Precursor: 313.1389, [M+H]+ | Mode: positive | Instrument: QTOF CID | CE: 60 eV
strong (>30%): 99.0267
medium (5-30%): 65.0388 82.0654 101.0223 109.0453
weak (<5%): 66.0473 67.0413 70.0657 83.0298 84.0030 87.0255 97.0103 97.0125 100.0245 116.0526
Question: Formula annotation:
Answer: C15H21FN2O2S
Question: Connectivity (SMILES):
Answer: O=C(NCCCc1cccc(F)c1)NCC1(O)CCSC1
